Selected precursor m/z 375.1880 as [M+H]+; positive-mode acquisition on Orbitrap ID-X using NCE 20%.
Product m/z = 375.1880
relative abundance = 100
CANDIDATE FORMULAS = C16H30N4O2S2 (-0.8 ppm), C13H28F2N4O4S (+2.1 ppm), C18H25F3N2O3 (-2.7 ppm); 37 CHNOPSFCl formulas within 5 ppm
FORMULA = C16H30N4O2S2
